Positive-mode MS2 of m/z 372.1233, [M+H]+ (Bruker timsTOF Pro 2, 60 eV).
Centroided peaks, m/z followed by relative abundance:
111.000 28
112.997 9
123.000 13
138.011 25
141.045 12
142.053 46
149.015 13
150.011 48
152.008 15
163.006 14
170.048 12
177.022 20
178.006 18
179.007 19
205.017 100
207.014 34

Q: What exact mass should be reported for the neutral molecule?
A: 371.1149
Q: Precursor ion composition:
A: C18H19ClN5O2+
Q: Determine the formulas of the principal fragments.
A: 205.017 C10H6ClN2O+; 142.053 C9H6N2+; 111.000 C6H4Cl+
Q: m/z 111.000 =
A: C6H4Cl+
Q: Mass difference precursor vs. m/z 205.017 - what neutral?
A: C8H13N3O
Q: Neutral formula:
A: C18H18ClN5O2
Q: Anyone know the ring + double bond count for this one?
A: 12
Q: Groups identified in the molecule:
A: amide; tertiary amine; benzene ring; piperazine; pyrazole; aryl chloride
Q: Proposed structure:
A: O=C(c1cnn(-c2ccc(Cl)cc2)c1)N1CCN(Cc2ccon2)CC1
